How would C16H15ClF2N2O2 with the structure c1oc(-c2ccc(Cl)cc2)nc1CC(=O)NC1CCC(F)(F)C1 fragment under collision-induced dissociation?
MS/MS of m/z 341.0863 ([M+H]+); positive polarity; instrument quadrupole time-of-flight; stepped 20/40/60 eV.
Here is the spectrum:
85.0454 10 C5H6F+
102.0469 12
111.0003 6
137.0161 69
138.9965 16
164.0272 20
192.0218 26
219.0326 19
220.0165 19 C11H7ClNO2+
237.0430 23 C11H10ClN2O2+
321.0809 9 C16H15ClFN2O2+
341.0864 100 C16H16ClF2N2O2+
